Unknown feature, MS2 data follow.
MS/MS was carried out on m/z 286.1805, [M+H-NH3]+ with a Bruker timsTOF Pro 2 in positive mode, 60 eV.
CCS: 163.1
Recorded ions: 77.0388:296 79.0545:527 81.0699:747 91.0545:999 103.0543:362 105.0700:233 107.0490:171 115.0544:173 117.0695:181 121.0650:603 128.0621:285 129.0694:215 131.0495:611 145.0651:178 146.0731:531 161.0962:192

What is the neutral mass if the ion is [M+H-NH3]+? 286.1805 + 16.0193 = 302.1998 Da.
10 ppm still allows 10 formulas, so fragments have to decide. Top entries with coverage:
C18H26N2O2 +1.1 ppm, 100%
C15H27FN2O3 -2.6 ppm, 57%
C13H27ClN6 +4.0 ppm, 81%
C11H23FN8O +6.2 ppm, 81%
The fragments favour C18H26N2O2 (+1.1 ppm; RDBE 7).
Fragment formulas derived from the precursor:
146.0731 C10H10O+, loss of C8H14NO
131.0495 C9H7O+, loss of C9H17NO
121.0650 C8H9O+, loss of C10H15NO
91.0545 C7H7+, loss of C11H17NO2; benzyl/tropylium
81.0699 C6H9+, loss of C12H15NO2
Candidate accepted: c1ccc(OC)c(C2CCCN2C(=O)C2CCCC(N)C2)c1, C18H26N2O2.
